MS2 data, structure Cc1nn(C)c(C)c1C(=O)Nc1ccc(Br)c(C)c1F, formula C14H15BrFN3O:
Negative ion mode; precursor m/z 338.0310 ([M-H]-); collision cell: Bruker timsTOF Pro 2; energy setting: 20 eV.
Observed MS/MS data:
78.919; 42 "Br-" / 277.002; 6 / 318.023; 100 "C14H13BrN3O-" / 338.030; 24 "C14H14BrFN3O-"
